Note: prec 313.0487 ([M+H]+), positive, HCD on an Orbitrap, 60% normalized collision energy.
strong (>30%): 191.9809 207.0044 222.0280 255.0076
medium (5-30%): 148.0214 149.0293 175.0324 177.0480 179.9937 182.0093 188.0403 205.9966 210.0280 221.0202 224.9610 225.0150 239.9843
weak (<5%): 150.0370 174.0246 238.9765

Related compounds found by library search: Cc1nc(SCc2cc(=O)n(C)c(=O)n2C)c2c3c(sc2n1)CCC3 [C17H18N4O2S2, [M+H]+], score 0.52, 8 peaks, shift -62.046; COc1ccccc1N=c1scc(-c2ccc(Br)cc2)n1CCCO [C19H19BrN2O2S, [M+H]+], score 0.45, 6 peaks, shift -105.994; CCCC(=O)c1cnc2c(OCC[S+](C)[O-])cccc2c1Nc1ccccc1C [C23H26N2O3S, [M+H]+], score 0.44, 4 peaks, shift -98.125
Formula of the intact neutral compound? C13H16N2OS3
Inferred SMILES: CSc1nc(SC)c2c3c(sc2n1)COC(C)(C)C3
